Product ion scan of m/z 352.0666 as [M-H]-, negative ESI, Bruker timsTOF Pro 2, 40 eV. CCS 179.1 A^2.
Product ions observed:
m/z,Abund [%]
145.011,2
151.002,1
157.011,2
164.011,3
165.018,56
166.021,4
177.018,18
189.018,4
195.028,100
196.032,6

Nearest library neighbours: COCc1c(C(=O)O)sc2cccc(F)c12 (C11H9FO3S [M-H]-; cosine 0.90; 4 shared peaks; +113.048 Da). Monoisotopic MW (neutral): 353.0733. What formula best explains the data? C16H16FNO5S. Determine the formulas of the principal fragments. 195.028 C10H8FOS-, 177.018 C10H6FS-, 165.018 C9H6FS-. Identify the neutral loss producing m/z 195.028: C6H7NO4. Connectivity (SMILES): COCc1c(C(=O)N2CCOCC2C(=O)O)sc2cccc(F)c12. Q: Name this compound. 4-[4-fluoro-3-(methoxymethyl)-1-benzothiophene-2-carbonyl]morpholine-3-carboxylic acid.
